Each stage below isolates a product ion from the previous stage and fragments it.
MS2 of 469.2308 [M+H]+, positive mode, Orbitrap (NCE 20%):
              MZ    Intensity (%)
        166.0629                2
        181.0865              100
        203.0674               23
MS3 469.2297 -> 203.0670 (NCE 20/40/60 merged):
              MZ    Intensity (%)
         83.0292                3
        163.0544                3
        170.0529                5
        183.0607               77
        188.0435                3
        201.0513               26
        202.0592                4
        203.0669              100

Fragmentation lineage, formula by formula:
C27H31F2N2O3+ -(C14H22N2O3)-> C13H9F2+
MolecularFormula: C27H30F2N2O3
Compound: lomerizine
Q: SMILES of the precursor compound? COc1ccc(CN2CCN(C(c3ccc(F)cc3)c3ccc(F)cc3)CC2)c(OC)c1OC
